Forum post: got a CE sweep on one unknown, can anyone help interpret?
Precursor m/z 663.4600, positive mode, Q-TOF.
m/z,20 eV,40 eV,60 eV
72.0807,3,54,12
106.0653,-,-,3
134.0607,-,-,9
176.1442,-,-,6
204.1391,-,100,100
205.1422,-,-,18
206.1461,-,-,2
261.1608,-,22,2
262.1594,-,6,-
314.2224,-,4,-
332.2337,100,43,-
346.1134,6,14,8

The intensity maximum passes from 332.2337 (C19H30N3O2+) at low energy to 204.1391 (C13H18NO+) at high energy.
- The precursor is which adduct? [2M+H]+
- What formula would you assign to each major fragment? 332.2337 C19H30N3O2+, 261.1608 C15H21N2O2+, 204.1391 C13H18NO+, 72.0807 C4H10N+
- Empirical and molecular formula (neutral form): C19H29N3O2
- Canonical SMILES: Cc1c(NC(C)C(C)C)cccc1C(=O)NCC(=O)N1CCCC1
- Proposed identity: 2-methyl-3-[(3-methylbutan-2-yl)amino]-N-[2-oxo-2-(pyrrolidin-1-yl)ethyl]benzamide
